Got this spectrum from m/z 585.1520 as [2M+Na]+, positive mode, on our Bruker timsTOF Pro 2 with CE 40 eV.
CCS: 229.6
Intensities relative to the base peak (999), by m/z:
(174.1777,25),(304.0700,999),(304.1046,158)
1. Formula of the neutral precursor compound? C14H16ClNO3
2. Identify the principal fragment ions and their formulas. 304.0700 C14H16ClNNaO3+
